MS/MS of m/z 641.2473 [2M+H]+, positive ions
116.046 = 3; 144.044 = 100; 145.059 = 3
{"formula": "C16H20N2O3S", "groups": "amide; sulfone; benzene ring; indole", "name": "N-(2-methanesulfonylcyclopentyl)-N-methyl-1H-indole-5-carboxamide", "smiles": "CN(C(=O)c1ccc2[nH]ccc2c1)C1CCCC1S(C)(=O)=O", "instrument": "Bruker timsTOF Pro 2", "collision_energy": "60 eV", "ccs": "236.7"}
